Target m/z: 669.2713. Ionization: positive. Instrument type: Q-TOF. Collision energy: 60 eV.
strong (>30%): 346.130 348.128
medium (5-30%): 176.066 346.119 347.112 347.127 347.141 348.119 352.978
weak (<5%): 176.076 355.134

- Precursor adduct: [2M+Na]+
- Determine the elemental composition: C16H22ClN3O2
